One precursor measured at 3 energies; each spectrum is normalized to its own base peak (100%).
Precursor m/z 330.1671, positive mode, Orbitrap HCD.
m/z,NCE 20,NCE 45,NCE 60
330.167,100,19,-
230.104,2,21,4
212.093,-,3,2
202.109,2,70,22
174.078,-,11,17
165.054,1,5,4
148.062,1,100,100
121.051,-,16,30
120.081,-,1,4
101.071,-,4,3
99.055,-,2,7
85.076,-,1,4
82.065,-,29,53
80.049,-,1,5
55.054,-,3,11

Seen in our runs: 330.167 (C15H20N7O2+) tops the low-energy scan, 148.062 (C6H6N5+) tops the high-energy scan.
Q: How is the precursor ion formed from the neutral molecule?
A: [M+H]+
Q: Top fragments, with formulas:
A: 230.104 C11H12N5O+, 202.109 C10H12N5+, 174.078 C8H8N5+, 148.062 C6H6N5+, 121.051 C5H5N4+, 82.065 C5H8N+, 55.054 C4H7+
Q: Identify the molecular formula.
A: C15H19N7O2
Q: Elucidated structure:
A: O=C1CN(C(=O)C2CCN(c3ccc4nncn4n3)CC2)CCN1
